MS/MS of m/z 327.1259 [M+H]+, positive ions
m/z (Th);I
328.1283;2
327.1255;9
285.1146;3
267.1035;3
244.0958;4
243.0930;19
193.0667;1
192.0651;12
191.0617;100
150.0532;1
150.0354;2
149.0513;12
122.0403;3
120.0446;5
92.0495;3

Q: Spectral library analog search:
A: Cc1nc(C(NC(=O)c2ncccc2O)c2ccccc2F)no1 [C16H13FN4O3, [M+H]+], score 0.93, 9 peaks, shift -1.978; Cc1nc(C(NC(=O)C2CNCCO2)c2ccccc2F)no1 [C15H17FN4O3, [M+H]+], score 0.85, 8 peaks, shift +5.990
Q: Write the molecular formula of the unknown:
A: C17H15FN4O2
Q: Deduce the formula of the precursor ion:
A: C17H16FN4O2+
Q: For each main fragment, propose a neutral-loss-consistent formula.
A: 243.0930 C14H12FN2O+; 191.0617 C10H8FN2O+; 149.0513 C8H6FN2+
Q: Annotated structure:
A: Cc1cccc(C(=O)NC(c2noc(C)n2)c2ccccc2F)n1
Q: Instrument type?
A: Bruker timsTOF Pro 2
Q: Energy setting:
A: 20 eV
Q: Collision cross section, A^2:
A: 180.0
